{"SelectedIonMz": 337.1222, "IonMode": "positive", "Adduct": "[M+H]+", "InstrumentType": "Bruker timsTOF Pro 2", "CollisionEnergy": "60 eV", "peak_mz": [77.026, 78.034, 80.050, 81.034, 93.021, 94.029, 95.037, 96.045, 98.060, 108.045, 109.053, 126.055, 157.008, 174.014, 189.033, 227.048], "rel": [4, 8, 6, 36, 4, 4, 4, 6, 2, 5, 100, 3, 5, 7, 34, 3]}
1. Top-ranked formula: C16H20N2O4S
2. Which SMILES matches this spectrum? COc1ccc(S(=O)(=O)N(Cc2ccco2)C2CCCC2)cn1
